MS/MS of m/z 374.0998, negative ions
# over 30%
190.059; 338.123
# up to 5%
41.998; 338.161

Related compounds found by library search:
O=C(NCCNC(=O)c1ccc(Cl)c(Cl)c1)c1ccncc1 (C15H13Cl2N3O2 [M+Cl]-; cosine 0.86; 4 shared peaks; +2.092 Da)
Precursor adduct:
[M+Cl]-
Computed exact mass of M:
339.1307
What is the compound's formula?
C15H16F3N5O
MS2 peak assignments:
338.123 C15H15F3N5O-; 190.059 C7H7F3N3-
Neutral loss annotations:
ClH (hydrogen chloride) to 338.123
Any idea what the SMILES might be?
Cc1cc(NC(=O)N2CCn3nc(C(F)(F)F)cc3C2)cc(C)n1
Instrument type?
Orbitrap ID-X
CE:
NCE 20
